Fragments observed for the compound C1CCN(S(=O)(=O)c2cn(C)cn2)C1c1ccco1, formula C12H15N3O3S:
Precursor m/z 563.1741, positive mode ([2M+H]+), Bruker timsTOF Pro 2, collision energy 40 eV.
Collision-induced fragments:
214.0643 1.00 <C8H12N3O2S+>
121.0656 0.72 <C8H9O+>
216.0687 0.15
103.0546 0.14 <C8H7+>
162.0343 0.11
162.0303 0.09
78.0428 0.08
93.0695 0.08 <C7H9+>
162.0374 0.06
216.0600 0.06
